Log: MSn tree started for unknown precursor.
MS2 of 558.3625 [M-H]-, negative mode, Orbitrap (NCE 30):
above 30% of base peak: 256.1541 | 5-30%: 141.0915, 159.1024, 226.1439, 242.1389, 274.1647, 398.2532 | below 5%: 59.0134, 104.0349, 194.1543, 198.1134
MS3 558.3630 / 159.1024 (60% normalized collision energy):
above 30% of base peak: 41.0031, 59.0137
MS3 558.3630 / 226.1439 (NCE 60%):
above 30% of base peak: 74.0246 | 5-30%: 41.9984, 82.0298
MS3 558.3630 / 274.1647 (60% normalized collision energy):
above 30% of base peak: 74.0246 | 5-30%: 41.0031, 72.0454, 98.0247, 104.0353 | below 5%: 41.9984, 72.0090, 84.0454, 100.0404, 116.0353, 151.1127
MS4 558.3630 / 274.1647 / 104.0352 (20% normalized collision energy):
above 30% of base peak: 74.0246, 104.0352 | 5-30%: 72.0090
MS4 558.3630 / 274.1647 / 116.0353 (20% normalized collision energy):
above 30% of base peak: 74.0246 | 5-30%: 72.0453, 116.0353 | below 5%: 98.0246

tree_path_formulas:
C29H52NO9-, minus C21H37NO6 gives C8H15O3-
C29H52NO9-, minus C17H32O6 gives C12H20NO3-
C29H52NO9-, minus C16H28O4 gives C13H24NO5-, minus C10H18O2 gives C3H6NO3-
C29H52NO9-, minus C16H28O4 gives C13H24NO5-, minus C9H18O2 gives C4H6NO3-
{"formula": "C29H53NO9", "smiles": "CC(C)CCCCC(CC(=O)NC(CO)C(=O)O)OC(=O)CC(CCC(C)C)OC(=O)CC(O)CCC(C)C"}
